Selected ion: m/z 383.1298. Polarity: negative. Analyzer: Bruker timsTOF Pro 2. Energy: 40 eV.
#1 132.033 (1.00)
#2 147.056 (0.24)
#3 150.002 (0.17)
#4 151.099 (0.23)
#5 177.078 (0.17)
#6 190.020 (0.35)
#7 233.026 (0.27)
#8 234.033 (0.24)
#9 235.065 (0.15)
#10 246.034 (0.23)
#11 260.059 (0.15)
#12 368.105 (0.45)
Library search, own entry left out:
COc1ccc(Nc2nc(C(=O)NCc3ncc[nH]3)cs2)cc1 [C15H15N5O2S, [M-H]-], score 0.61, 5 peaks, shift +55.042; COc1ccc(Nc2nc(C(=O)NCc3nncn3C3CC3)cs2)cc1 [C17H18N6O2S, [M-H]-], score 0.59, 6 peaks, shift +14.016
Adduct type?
[M-H]-
Formula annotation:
C18H20N6O2S
Which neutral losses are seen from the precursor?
CH3 (a methyl radical) to 368.105
Substructures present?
amide, methoxy, aniline nitrogen, benzene ring, piperidine, thiazole
Q: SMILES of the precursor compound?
COc1ccc(Nc2nc(C(=O)N3CCCCC3c3nc[nH]n3)cs2)cc1
Exam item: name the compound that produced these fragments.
N-(4-methoxyphenyl)-4-[2-(1H-1,2,4-triazol-3-yl)piperidine-1-carbonyl]-1,3-thiazol-2-amine
